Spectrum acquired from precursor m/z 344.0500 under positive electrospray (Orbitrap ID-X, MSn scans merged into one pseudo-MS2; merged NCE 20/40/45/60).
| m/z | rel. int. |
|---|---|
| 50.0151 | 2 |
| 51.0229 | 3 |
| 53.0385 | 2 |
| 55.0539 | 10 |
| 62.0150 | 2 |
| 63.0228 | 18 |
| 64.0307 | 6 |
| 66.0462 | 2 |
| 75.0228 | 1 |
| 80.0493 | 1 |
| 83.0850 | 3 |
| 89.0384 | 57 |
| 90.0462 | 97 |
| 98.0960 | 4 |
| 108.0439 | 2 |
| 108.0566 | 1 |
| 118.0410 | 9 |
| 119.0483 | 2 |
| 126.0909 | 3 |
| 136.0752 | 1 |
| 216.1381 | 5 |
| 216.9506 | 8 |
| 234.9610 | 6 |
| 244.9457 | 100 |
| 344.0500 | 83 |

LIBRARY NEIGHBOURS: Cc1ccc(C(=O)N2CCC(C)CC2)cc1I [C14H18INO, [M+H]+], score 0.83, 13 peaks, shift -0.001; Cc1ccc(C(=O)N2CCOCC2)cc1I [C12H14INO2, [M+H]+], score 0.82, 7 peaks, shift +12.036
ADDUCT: [M+H]+
FORMULA: C14H18INO
PRECURSOR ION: C14H19INO+
FRAGMENTS: 244.9457 C8H6IO+; 216.9506 C7H6I+; 216.1381 C14H18NO+; 118.0410 C8H6O+; 90.0462 C7H6+; 89.0384 C7H5+; 64.0307 C5H4+; 55.0539 C4H7+
SMILES: Cc1ccc(C(=O)N2CCCCCC2)cc1I
